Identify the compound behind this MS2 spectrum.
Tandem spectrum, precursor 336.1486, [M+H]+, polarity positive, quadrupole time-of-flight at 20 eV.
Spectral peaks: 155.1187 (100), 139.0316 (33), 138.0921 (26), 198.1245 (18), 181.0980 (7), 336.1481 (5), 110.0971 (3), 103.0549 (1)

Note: [M+H]+ assumed; M = 336.1486 - 1.0073 = 335.1413 Da.
Mass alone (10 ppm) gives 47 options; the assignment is C17H22ClN3O2, error +3.8 ppm, RDBE 8.
Fragments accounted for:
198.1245 C9H16N3O2+, loss of C8H7Cl
181.0980 C9H13N2O2+, loss of C8H10ClN
155.1187 C8H15N2O+, loss of C9H8ClNO
139.0316 C8H8Cl+, loss of C9H15N3O2
138.0921 C8H12NO+, loss of C9H11ClN2O
Cleaved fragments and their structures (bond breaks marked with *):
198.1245 *NC(=O)NCc1nc(C(C)(C)C)co1
181.0980 *C(=O)NCc1nc(C(C)(C)C)co1
155.1187 *NCc1nc(C(C)(C)C)co1
139.0316 *C(C)c1ccc(Cl)cc1
Everything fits CC(NC(=O)NCc1nc(C(C)(C)C)co1)c1ccc(Cl)cc1, a C17H22ClN3O2 molecule.
